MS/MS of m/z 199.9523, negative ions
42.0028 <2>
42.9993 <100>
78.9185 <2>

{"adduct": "[M-H]-", "formula": "C5H5BBrNO2", "smiles": "OB(O)c1ccc(Br)nc1", "instrument": "Orbitrap ID-X", "collision_energy": "60% (normalized)"}
